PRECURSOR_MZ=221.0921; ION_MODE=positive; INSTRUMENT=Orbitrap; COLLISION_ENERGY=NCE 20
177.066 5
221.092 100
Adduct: [M+H]+
Neutral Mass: 220.0848
Candidate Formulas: C11H12N2O3 (+0.1 ppm), C9H14F2N2S (+1.1 ppm), C6H13ClN6O (+4.0 ppm)
Formula: C11H12N2O3
Rdbe: 7
Smiles: Cc1nc2cc(C(=O)O)ccc2n1CCO
